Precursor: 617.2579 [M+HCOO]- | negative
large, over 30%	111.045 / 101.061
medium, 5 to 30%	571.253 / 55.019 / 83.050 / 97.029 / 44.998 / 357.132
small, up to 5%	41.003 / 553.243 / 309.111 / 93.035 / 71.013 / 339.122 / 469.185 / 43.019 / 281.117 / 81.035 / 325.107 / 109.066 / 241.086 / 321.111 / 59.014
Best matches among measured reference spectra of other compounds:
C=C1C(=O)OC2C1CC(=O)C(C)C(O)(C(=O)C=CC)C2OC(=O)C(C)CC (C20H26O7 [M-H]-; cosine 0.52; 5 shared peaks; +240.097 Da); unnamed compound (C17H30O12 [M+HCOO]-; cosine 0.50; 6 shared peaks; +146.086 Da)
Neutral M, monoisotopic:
572.2621
Anyone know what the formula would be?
C31H40O10
Which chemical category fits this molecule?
Prenol lipids / Triterpenoids
Groups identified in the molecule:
ester; ketone; alcohol; furan; epoxide; steroid-type tetracycle
Deduced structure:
CCC(C)C(=O)OC1CC(O)C23C4OCC5(C(O)CC2C1(C)C(O)O4)C3C(=O)CC1(C)C(c2ccoc2)CC2OC215
MS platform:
Orbitrap ID-X, MSn scans merged into one pseudo-MS2
Which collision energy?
merged NCE 20/30/40/60
